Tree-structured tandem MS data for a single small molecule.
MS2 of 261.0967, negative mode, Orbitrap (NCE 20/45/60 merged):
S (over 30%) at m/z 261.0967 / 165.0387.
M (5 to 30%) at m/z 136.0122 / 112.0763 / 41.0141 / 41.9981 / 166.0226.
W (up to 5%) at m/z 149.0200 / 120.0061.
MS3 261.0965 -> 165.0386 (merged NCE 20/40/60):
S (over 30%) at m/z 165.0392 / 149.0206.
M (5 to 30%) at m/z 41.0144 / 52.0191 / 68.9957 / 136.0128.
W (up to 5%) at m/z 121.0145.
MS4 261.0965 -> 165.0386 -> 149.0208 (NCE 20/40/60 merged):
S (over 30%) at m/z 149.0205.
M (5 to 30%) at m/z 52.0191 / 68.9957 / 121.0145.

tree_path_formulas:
C10H12F3N4O- -(C6H8O)-> C4H4F3N4- -(H2N)-> C4H2F3N3-
Q: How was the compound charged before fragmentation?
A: [M-H]-
Q: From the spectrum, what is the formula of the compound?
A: C10H13F3N4O
Q: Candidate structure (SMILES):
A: O=C(NCc1nc(C(F)(F)F)n[nH]1)C1CCCC1
